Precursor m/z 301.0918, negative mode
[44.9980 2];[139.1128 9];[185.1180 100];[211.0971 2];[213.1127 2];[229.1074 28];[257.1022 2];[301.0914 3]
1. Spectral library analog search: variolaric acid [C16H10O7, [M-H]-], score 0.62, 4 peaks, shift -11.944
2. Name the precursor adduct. [M-H]-
3. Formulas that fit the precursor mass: C12H21F3OS2 (+1.6 ppm), C14H17ClF2N2O (-2.2 ppm), C13H18O8 (-3.6 ppm), C9H23ClN4OS2 (-3.7 ppm), C15H12F2N4O (+3.8 ppm); 25 CHNOPSFCl formulas within 5 ppm
4. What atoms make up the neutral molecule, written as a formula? C13H18O8
5. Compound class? Tetracarboxylic acids and derivatives
6. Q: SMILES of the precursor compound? C(CCCCCC(C(=C)C(=O)O)C(=O)O)OC(=O)C(=O)O
7. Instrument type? Orbitrap ID-X, MSn scans merged into one pseudo-MS2
8. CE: NCE 15/20/40/60 merged
